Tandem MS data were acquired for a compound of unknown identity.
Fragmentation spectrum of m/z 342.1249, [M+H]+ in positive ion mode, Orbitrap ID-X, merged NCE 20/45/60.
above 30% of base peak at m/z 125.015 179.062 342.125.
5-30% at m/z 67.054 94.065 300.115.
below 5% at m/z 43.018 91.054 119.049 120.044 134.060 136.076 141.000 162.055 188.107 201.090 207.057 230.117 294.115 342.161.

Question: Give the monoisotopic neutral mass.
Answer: 341.1183
Question: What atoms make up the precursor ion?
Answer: C20H21ClNO2+
Question: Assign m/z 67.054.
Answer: C5H7+
Question: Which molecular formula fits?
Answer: C20H20ClNO2
Question: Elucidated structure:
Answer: c1cc(C2(C(=O)Nc3cccc(C(C)=O)c3)CCCC2)ccc1Cl
